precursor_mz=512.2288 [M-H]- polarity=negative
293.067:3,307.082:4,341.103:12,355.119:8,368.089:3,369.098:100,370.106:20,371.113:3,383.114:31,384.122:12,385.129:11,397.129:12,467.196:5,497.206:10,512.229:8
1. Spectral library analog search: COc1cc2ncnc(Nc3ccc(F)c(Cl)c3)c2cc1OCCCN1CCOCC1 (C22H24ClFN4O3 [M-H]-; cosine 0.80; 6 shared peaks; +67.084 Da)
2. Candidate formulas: C29H31N5O4 (-3.0 ppm), C24H37ClFN5O2S (+3.9 ppm), C24H34F3N5O2S (-4.8 ppm); 118 CHNOPSFCl formulas within 5 ppm
3. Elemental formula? C29H31N5O4
4. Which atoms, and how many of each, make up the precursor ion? C29H30N5O4-
5. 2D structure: COc1cc2c(Nc3ccc(NC(=O)c4ccccc4)cc3)ncnc2cc1OCCCN1CCOCC1
6. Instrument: Orbitrap ID-X
7. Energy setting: NCE 45%
